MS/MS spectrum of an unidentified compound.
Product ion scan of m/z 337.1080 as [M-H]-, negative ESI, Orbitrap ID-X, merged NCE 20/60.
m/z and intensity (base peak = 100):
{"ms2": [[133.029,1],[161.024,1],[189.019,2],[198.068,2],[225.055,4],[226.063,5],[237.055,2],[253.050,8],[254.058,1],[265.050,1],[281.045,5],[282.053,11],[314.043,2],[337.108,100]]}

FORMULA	C20H18O5
SMILES	CC(C)=CCc1c(O)cc(O)c2c(=O)c(-c3ccc(O)cc3)coc12
NAME	Lupiwighteone
REPORTED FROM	Glycyrrhiza uralensis, Vigna angularis, Glycyrrhiza inflata and 5 more
